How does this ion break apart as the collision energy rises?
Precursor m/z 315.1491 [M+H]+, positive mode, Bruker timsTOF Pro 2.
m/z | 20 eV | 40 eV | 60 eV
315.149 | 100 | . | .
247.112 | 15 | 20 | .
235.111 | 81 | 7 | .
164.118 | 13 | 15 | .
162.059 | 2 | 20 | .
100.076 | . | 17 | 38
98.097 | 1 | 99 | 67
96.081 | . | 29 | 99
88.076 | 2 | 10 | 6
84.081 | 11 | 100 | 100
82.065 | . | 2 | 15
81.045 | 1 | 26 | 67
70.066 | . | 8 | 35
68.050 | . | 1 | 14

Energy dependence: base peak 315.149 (C13H23N4O3S+) at low CE -> 84.081 (C5H10N+) at high CE.
1. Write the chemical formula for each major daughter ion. 247.112 C10H19N2O3S+, 235.111 C9H19N2O3S+, 164.118 C9H14N3+, 162.059 C6H12NO2S+, 98.097 C6H12N+, 96.081 C6H10N+, 84.081 C5H10N+, 82.065 C5H8N+
2. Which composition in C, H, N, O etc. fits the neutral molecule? C13H22N4O3S
3. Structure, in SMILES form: O=S(=O)(C1CCCN(Cc2ncc[nH]2)C1)N1CCOCC1
